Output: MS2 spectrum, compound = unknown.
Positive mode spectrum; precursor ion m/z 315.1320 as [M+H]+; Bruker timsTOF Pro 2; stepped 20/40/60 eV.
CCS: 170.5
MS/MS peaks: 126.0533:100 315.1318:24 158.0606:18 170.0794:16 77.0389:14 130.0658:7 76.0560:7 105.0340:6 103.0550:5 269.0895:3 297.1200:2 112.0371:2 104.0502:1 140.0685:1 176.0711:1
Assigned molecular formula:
C15H17F3N2O2
Structural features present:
alcohol, tertiary amine, benzene ring, trifluoromethyl
Report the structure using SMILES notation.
OCCCN(Cc1cc(-c2ccccc2)no1)CC(F)(F)F
